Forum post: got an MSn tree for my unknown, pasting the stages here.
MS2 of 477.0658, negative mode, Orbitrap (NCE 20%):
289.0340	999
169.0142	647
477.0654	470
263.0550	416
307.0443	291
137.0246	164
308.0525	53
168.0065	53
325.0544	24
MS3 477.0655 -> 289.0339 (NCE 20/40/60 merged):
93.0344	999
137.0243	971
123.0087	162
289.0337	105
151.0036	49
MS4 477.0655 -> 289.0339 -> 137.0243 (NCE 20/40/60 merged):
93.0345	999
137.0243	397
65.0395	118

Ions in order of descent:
C21H17O13- -(C7H8O6)-> C14H9O7- -(C7H4O4)-> C7H5O3-
Adduct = [M-H]-
Formula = C21H18O13
Class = Benzene and substituted derivatives / Benzoic acids and derivatives
Np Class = Shikimates and Phenylpropanoids > Phenolic acids (C6-C1) > Gallotannins
Smiles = O=C(O)C1=CC(OC(=O)c2cc(O)c(O)c(O)c2)C(O)C(OC(=O)c2cc(O)c(O)c(O)c2)C1
Name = 3,5-Di-O-galloylshikimic acid
Reported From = Castanopsis sieboldii, Castanopsis cuspidata
